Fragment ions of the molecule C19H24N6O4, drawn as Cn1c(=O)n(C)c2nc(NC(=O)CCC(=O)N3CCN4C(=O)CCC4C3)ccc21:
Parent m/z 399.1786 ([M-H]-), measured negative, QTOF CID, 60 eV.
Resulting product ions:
STRONG (above 30% of base peak) at m/z 162.054 [C9H8NO2-].
MEDIUM (5-30%) at m/z 147.031, 147.044, 172.051, 177.080 [C8H9N4O-], 189.038.
WEAK (below 5%) at m/z 173.060.
